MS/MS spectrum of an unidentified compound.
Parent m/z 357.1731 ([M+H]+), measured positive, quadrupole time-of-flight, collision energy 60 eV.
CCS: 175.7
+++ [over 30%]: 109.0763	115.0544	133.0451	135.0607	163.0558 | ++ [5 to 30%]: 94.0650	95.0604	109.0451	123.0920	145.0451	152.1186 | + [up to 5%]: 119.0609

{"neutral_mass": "356.1649", "precursor_ion": "C19H22FN4O2+", "fragments": "135.0607 C9H8F+, 115.0544 C9H7+, 109.0763 C6H9N2+", "diagnostic_ions": "109.0451 = fluorobenzyl", "formula": "C19H21FN4O2", "rdbe": "11", "smiles": "CC(NC(=O)N1CCCc2c(cnn2C)C1)c1cc2cc(F)ccc2o1"}
